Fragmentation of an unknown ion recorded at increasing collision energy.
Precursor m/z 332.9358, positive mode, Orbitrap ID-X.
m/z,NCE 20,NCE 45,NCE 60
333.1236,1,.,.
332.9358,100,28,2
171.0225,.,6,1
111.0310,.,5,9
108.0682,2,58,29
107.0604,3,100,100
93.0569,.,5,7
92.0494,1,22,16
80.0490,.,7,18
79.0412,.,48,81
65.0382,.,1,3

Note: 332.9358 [C10H10BrN2O2S2+] is the top peak at low CE, replaced by 107.0604 [C6H7N2+] once the energy is high.
ADDUCT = [M+H]+
FRAGMENTS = 108.0682 C6H8N2+, 107.0604 C6H7N2+, 92.0494 C6H6N+, 80.0490 C5H6N+, 79.0412 C5H5N+
FORMULA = C10H9BrN2O2S2
NAME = 5-bromo-N-(3-pyridinylmethyl)-2-thiophenesulfonamide
SMILES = O=S(=O)(NCc1cccnc1)c1ccc(Br)s1
